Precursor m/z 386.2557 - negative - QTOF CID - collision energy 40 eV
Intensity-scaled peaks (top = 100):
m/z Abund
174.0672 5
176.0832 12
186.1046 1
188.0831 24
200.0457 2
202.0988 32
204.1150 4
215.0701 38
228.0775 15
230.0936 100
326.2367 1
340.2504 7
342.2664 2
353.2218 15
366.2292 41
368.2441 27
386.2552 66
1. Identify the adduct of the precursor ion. [M-H]-
2. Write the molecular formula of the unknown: C21H33N5O2
3. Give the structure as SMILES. Cc1nn(C)c2[nH]c(=O)c(CCC(=O)NCC3CCN(CC(C)C)C3)c(C)c12
